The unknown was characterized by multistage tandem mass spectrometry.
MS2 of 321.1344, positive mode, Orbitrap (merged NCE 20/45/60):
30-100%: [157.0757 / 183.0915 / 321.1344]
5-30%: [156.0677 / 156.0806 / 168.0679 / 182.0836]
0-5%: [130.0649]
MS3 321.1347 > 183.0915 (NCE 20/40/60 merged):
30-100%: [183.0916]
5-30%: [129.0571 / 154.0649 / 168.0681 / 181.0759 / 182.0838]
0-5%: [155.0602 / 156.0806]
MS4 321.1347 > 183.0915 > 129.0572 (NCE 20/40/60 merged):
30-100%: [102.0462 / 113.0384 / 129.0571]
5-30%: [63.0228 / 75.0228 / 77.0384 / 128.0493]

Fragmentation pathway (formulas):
C18H17N4O2+ -(C6H6N2O2)-> C12H11N2+ -(C3H4N)-> C9H7N+
1. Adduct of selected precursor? [M+H]+
2. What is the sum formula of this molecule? C18H16N4O2
3. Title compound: 4-{[1-(quinolin-4-yl)azetidin-3-yl]oxy}pyridine-2-carboxamide
4. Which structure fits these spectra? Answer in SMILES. NC(=O)c1cc(OC2CN(c3ccnc4ccccc34)C2)ccn1
